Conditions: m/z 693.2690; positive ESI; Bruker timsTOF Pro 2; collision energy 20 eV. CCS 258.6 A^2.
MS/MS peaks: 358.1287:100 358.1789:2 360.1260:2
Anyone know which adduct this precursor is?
[2M+Na]+
What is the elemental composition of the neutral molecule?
C17H22ClN3O2
